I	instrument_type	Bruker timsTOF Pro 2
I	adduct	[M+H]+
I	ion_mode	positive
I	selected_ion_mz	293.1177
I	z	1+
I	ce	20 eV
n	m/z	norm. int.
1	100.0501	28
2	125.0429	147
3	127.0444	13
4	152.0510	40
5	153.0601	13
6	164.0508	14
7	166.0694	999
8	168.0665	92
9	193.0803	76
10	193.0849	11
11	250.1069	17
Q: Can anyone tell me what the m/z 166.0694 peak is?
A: C9H12NS+
Q: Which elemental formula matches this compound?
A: C12H16N6OS
Q: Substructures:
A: amide; thiazole
Q: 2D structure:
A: C1Cc2sc(C)nc2C(CNC(=O)Cn2cnnn2)C1
